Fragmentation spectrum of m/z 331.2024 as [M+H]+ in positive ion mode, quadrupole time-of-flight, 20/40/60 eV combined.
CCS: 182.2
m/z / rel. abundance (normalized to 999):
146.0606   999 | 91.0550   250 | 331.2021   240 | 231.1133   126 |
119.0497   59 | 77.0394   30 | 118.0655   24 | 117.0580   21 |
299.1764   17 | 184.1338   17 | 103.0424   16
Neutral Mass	330.1943
Formula	C19H26N2O3
Rdbe	8
Groups	methoxy; tertiary amine; nitrile; benzene ring; morpholine
Smiles	COc1ccc(CN2CCOCC2C2CCCC2OC)cc1C#N
